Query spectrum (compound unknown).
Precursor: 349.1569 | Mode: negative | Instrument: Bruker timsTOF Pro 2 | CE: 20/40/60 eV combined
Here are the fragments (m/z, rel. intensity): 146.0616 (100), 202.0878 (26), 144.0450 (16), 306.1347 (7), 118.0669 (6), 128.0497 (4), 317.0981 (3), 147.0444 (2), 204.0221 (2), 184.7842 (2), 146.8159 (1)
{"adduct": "[M-H]-", "neutral_mass": "350.1630", "formula": "C21H22N2O3", "rdbe": "12", "groups": "amide; lactam; alcohol; benzene ring", "smiles": "C1(O)Cc2ccccc2C1NC(=O)CCN1C(=O)CCc2ccccc21", "name": "N-[(1S,2R)-2-hydroxy-2,3-dihydro-1H-inden-1-yl]-3-(2-oxo-1,2,3,4-tetrahydroquinolin-1-yl)propanamide"}
